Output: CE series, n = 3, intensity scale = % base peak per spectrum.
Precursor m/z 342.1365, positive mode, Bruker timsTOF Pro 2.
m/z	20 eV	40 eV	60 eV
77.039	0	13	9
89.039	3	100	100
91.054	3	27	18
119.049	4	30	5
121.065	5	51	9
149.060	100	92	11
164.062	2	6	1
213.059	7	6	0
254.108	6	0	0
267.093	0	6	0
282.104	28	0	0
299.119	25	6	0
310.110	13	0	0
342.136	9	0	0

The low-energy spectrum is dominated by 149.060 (C9H9O2+), the high-energy spectrum by 89.039 (C7H5+).
Ion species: [M+H]+. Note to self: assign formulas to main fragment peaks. 310.110 C16H13FN5O+; 149.060 C9H9O2+; 121.065 C8H9O+; 119.049 C8H7O+; 91.054 C7H7+; 89.039 C7H5+; 77.039 C6H5+. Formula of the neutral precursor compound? C17H16FN5O2. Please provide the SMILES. O(C)Cc1cccc(C(=O)Nc2cc(-n3nnnc3C)ccc2F)c1.
